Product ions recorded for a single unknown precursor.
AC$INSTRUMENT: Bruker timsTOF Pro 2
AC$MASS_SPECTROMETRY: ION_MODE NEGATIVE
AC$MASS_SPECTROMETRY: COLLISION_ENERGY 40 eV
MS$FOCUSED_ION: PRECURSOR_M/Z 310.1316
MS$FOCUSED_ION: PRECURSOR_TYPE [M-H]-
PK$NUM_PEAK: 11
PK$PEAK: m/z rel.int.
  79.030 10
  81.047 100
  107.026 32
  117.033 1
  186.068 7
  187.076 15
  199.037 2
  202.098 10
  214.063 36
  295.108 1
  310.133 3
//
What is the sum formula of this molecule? C16H17N5O2
Connectivity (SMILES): c1c(-c2cccc(OC)c2)nn(C)c1NC(=O)Cc1ccn[nH]1
